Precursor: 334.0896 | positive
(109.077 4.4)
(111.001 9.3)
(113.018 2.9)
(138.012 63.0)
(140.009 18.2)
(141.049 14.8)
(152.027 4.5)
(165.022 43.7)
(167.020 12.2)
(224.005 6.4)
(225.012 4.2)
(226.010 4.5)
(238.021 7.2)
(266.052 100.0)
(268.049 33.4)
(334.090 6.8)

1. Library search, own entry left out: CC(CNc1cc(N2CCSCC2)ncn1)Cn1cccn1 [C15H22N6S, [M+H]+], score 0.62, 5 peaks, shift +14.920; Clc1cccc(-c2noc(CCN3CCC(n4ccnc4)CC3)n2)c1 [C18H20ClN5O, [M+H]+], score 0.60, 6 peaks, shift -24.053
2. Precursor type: [M+H]+
3. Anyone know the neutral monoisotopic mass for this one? 333.0815
4. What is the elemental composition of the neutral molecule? C15H16ClN5S
5. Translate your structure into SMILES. Cn1c(SCCCn2ccnc2)nnc1-c1cccc(Cl)c1
6. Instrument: Bruker timsTOF Pro 2
7. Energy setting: stepped 20/40/60 eV
8. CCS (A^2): 182.4
